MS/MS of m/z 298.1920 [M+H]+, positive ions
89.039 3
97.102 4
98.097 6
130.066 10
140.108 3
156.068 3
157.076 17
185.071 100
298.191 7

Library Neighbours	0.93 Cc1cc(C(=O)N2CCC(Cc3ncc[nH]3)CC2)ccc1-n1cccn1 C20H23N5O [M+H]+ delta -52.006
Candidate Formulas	C15H24FN3O2 (-1.8 ppm), C18H23N3O (+2.1 ppm), C13H29FNO3P (-7.4 ppm); 15 CHNOPSFCl formulas within 10 ppm
Formula	C18H23N3O
Fragments	185.071 C11H9N2O+, 157.076 C10H9N2+, 130.066 C9H8N+, 98.097 C6H12N+, 97.102 C7H13+
Rdbe	9
Smiles	Cc1cc(C(=O)N2CCC(C)(C)CC2)ccc1-n1cccn1
Instrument	Bruker timsTOF Pro 2
Collision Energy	40 eV
Ccs	178.1
